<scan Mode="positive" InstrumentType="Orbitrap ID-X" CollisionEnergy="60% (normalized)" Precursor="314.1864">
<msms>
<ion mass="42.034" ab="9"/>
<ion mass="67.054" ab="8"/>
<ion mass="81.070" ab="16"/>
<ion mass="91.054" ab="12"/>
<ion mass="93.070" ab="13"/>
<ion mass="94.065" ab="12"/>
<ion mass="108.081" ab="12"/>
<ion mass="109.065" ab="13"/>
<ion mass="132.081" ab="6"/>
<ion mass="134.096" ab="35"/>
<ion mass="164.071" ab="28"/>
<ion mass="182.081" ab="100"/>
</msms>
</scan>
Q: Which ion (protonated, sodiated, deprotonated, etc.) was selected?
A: [M+H]+
Q: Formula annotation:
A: C18H23N3O2
Q: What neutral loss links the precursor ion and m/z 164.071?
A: C9H14N2
Q: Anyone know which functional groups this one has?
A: amide; pyridine; pyrrolidine
Q: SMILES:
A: CCc1[nH]c(=O)c(C(=O)N2CCCC2c2cccn2C)cc1C
